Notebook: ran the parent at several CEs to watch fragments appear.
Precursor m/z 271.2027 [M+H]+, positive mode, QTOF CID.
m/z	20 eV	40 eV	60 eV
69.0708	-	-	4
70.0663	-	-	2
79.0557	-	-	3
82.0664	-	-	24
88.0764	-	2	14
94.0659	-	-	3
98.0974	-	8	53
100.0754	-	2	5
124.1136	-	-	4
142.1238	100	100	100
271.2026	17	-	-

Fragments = 142.1238 C8H16NO+; 98.0974 C6H12N+; 88.0764 C4H10NO+; 82.0664 C5H8N+
Formula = C14H26N2O3
Smiles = CC1CC(N(C)CC2CCN(CCO)CC2)C(=O)O1
